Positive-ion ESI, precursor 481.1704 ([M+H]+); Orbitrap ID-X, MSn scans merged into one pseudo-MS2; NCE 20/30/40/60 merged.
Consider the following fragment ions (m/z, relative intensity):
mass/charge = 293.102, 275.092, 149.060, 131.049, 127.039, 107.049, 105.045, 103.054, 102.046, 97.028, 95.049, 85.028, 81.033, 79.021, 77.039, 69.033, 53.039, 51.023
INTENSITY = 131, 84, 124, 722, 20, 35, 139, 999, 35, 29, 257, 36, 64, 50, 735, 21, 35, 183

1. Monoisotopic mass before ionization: 480.1632
2. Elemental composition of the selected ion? C23H29O11+
3. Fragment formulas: 293.102 C15H17O6+, 275.092 C15H15O5+, 149.060 C9H9O2+, 131.049 C9H7O+, 103.054 C8H7+, 95.049 C6H7O+, 77.039 C6H5+, 51.023 C4H3+
4. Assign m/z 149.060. C9H9O2+
5. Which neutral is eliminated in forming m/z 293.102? C8H12O5
6. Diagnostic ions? 77.039 = phenyl
7. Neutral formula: C23H28O11
8. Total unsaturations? 10
9. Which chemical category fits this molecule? Lipids and lipid-like molecules > Fatty Acyls > Fatty acyl glycosides
10. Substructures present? ester, alcohol, methoxy, glycoside, benzene ring
11. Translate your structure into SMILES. COC(=O)C1=CC(O)C(O)C(OC2OC(COC(=O)C=Cc3ccccc3)C(O)C(O)C2O)C1
